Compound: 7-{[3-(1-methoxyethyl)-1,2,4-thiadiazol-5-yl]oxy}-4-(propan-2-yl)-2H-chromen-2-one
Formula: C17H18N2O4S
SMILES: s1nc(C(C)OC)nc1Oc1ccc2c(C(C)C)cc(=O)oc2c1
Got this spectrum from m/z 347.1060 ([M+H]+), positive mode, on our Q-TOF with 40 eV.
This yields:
add_peak(91.055, 20)
add_peak(119.086, 51)
add_peak(131.086, 27)
add_peak(147.081, 81)
add_peak(161.060, 19)
add_peak(175.076, 100)
add_peak(203.071, 45)
add_peak(204.078, 42)
